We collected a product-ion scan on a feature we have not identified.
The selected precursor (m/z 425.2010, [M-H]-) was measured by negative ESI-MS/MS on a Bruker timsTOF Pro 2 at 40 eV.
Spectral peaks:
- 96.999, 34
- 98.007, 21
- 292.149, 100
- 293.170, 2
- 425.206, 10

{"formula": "C23H30N4O2S", "groups": "amide; tertiary amine; benzene ring; piperazine; thiazole", "smiles": "O=C(NCc1nc(CN2CCN(C(=O)C3CCCCC3)CC2)cs1)c1ccccc1"}
